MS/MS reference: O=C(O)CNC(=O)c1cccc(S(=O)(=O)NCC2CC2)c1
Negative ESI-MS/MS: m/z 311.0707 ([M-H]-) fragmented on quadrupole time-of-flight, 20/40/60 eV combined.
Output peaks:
134.0286  35.5%
203.1191  3.0%
210.0598  8.9%
265.0660  11.1%
267.0810  100.0%
311.0713  34.8%
